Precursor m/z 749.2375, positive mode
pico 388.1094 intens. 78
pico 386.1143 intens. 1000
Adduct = [2M+Na]+
Neutral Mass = 363.1253
Formula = C17H21N3O4S
Precursor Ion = C34H42N6NaO8S2+
Instrument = Bruker timsTOF Pro 2
Collision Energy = stepped 20/40/60 eV
Ccs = 262.4
